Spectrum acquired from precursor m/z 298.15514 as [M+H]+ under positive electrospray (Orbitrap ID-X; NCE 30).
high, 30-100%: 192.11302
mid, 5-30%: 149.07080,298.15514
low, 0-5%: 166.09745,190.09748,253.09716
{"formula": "C17H19N3O2", "smiles": "CN(C)C(=O)c1ccc(N2CCOc3ccccc3C2)nc1"}
